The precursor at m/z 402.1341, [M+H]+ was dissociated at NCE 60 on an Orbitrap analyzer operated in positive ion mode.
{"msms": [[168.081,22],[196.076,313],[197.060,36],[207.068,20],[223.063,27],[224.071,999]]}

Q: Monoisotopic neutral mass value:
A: 401.1263
Q: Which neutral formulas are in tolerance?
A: C24H19NO5 (+1.2 ppm), C10H25ClN9O2PS (-2.5 ppm), C12H19F4N7O2S (+2.8 ppm), C14H25F2N3O4S2 (+3.4 ppm), C17H22ClF2N5S (+3.9 ppm); 70 CHNOPSFCl formulas within 5 ppm
Q: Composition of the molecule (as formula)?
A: C24H19NO5
Q: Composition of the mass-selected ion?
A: C24H20NO5+
Q: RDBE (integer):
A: 16
Q: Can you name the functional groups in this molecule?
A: ester, lactam, benzene ring
Q: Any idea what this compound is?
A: Oxyphenisatin acetate
Q: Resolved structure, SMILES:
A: CC(=O)Oc1ccc(C2(c3ccc(OC(C)=O)cc3)C(=O)Nc3ccccc32)cc1
